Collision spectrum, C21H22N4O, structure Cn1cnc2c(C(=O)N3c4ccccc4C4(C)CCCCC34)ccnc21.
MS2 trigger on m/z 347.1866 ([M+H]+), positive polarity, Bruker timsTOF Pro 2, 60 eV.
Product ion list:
peaks = [(132.0562, 100.0), (105.0454, 10.4), (160.0519, 9.8), (91.0299, 8.7), (150.0667, 5.5), (78.0347, 3.3), (144.0811, 3.3), (117.0326, 2.5), (313.1458, 2.2)]
Collision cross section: 186.6
